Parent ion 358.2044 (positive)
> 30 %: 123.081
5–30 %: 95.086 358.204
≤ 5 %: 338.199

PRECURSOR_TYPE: [M+H]+. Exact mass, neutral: 357.1965. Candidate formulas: C19H24FN5O (+1.8 ppm), C18H28FNO5 (+5.5 ppm), C16H28FN5OS (-7.7 ppm), C16H34ClFNO2P (-8.0 ppm), C12H29FN5O4P (+8.4 ppm); 39 CHNOPSFCl formulas within 10 ppm. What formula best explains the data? C19H24FN5O. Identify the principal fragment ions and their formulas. 338.199 C19H24N5O+, 123.081 C8H11O+, 95.086 C7H11+. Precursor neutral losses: FH (hydrogen fluoride) to 338.199. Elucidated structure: CC1(F)CN(C(=O)C23CCCCC2C3)CCN(c2cnc(C#N)cn2)C1. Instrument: Bruker timsTOF Pro 2. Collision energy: 20 eV. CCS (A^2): 183.3.
